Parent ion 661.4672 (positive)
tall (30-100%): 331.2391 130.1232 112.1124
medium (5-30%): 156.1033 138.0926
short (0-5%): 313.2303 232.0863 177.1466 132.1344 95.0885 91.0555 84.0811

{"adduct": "[2M+H]+", "formula": "C20H30N2O2", "fragments": "331.2391 C20H31N2O2+; 156.1033 C8H14NO2+; 138.0926 C8H12NO+; 130.1232 C7H16NO+; 112.1124 C7H14N+", "diagnostic_ions": "91.0555 = benzyl/tropylium", "groups": "alcohol, urea, benzene ring, piperidine", "smiles": "c1ccccc1C1CCCC(NC(=O)N2CCC(O)C(C)(C)C2)C1", "instrument": "Bruker timsTOF Pro 2", "collision_energy": "60 eV", "ccs": "262.6"}
